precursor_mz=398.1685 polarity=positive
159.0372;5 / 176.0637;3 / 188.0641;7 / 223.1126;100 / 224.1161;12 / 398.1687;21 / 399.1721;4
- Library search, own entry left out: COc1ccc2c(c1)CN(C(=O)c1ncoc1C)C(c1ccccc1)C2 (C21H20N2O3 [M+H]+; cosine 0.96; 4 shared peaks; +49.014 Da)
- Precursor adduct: [M+H]+
- Anyone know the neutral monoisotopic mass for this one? 397.1602
- What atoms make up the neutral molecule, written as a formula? C22H21F2N3O2
- What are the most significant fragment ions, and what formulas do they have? 188.0641 C7H8F2N3O+, 159.0372 C6H5F2N2O+
- Predicted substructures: amide, methoxy, benzene ring, pyrazole
- Structure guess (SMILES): COc1ccc2c(c1)CN(C(=O)c1ccn(CC(F)F)n1)C(c1ccccc1)C2
- Which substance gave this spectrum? 2-[1-(2,2-difluoroethyl)-1H-pyrazole-3-carbonyl]-7-methoxy-3-phenyl-1,2,3,4-tetrahydroisoquinoline
- Instrument: Bruker timsTOF Pro 2
- Which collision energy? 20 eV
- CCS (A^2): 193.7
